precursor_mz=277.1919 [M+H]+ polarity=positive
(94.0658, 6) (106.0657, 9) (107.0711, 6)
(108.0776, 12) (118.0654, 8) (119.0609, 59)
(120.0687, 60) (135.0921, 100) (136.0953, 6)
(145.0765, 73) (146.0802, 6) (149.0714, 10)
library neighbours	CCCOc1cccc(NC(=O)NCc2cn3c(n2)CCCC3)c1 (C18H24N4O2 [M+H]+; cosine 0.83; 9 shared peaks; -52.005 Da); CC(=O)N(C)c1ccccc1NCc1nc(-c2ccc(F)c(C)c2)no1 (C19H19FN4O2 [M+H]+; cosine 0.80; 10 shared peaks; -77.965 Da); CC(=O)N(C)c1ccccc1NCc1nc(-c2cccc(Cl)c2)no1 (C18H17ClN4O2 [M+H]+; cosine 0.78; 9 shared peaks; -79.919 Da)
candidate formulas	C9H24N8S (+0.6 ppm), C16H24N2O2 (+3.1 ppm), C15H29ClO2 (-3.6 ppm); 8 CHNOPSFCl formulas within 10 ppm
formula	C16H24N2O2
precursor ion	C16H25N2O2+
smiles	CCOCC(=O)Nc1ccccc1N(C)C1CCCC1
name	N-{2-[cyclopentyl(methyl)amino]phenyl}-2-ethoxyacetamide
instrument	Bruker timsTOF Pro 2
collision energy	40 eV
ccs	166.2
